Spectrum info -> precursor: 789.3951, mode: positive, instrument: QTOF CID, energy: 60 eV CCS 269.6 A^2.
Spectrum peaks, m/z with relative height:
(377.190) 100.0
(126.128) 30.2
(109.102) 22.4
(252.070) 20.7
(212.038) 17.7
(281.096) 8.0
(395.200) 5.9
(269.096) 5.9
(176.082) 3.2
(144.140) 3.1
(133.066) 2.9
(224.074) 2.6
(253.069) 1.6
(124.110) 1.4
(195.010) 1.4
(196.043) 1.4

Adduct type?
[2M+H]+
Deduce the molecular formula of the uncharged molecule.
C20H30N2O4S
Q: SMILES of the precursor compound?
O=C(CCc1ccc(S(=O)(=O)NC2CC2)cc1)NCC1(CO)CCCCC1
